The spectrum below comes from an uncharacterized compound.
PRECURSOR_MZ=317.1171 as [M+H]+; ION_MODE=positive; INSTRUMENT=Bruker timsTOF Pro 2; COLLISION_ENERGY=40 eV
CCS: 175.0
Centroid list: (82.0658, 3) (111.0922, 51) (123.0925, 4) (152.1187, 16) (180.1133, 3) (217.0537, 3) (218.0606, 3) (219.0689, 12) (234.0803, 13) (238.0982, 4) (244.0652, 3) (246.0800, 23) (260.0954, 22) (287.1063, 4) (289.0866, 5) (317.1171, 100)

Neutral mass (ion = [M+H]+): 317.1171 - 1.0073 = 316.1098 Da.
61 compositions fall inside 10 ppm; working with C16H17ClN4O (+2.3 ppm; RDBE 10).
Consistent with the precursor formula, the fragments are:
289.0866 C14H14ClN4O+, loss of ethylene (C2H4)
287.1063 C15H16ClN4+, loss of formaldehyde (CH2O)
260.0954 C14H15ClN3+, loss of C2H3NO
246.0800 C13H13ClN3+, loss of C3H5NO
238.0982 C14H12N3O+, loss of C2H6ClN
234.0803 C12H13ClN3+, loss of C4H5NO
219.0689 C12H12ClN2+, loss of C4H6N2O
Record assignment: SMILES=Cc1nc(-c2ccccc2Cl)nc(N2CCNC(=O)C2)c1C; formula=C16H17ClN4O
